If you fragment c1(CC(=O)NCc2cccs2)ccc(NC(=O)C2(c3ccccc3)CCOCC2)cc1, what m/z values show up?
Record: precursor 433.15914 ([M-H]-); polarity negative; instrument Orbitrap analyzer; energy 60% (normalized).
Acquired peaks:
+++ > 30 %: 132.04431 | ++ 5–30 %: 122.06004 159.08006 | + ≤ 5 %: 82.99558
